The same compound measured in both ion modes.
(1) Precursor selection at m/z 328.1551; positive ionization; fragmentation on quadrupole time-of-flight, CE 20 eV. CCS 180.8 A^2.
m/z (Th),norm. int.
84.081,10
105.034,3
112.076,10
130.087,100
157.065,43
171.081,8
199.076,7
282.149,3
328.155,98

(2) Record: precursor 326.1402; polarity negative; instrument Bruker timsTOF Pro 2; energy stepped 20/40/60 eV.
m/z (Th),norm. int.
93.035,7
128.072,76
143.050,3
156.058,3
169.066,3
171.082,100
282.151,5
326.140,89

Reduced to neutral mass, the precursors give 327.1478 from 328.1551 as [M+H]+, 327.1475 from 326.1402 as [M-H]-.
formula	C19H21NO4
fragments	from the [M-H]- precursor, 282.151 C18H20NO2-; 171.082 C12H11O-; 156.058 C11H8O-; 128.072 C6H10NO2-; 93.035 C6H5O-
smiles	CC1(C(=O)O)CCN(C(=O)CCc2ccc(-c3ccccc3)o2)C1
name	3-methyl-1-[3-(5-phenylfuran-2-yl)propanoyl]pyrrolidine-3-carboxylic acid
